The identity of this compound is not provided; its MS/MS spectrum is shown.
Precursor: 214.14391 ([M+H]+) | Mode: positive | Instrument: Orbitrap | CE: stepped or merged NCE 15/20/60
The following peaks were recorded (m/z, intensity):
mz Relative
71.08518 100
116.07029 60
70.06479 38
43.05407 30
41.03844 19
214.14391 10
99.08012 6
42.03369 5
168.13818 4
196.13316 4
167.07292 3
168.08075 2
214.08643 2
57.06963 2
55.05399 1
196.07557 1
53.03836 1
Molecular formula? C11H19NO3. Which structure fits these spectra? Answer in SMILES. CC(C)C(C)C(=O)NC1(C(=O)O)CCC1. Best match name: 1-(2,3-dimethylbutanamido)cyclobutane-1-carboxylic acid.
